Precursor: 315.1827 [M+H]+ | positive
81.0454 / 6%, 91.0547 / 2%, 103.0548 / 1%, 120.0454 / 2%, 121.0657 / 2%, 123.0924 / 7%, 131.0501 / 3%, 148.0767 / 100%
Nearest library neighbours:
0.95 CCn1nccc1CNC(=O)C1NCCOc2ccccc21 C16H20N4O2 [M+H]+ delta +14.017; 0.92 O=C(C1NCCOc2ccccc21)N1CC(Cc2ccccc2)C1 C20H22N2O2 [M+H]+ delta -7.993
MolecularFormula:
C17H22N4O2
What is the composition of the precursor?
C17H23N4O2+
Q: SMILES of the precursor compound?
CC(C)n1ccc(CNC(=O)C2NCCOc3ccccc32)n1
Instrument:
Bruker timsTOF Pro 2
Energy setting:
40 eV
